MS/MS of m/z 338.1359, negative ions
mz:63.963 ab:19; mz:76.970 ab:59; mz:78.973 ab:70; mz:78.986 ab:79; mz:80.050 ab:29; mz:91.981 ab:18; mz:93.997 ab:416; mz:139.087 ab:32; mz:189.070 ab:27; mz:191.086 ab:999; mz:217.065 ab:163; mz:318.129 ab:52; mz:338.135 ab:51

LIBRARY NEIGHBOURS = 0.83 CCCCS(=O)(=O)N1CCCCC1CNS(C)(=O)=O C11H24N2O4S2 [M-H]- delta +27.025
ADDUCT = [M-H]-
CANDIDATE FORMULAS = C13H23F2N3O3S (+1.1 ppm), C14H30NO2PS2 (-7.0 ppm), C19H21N3OS (+7.8 ppm), C8H21F4N7OS (-9.6 ppm); 49 CHNOPSFCl formulas within 10 ppm
FORMULA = C13H23F2N3O3S
SMILES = CS(=O)(=O)NCC1CCCCN1C(=O)N1CCC(F)(F)CC1
INSTRUMENT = Bruker timsTOF Pro 2
COLLISION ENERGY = 40 eV
CCS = 174.3
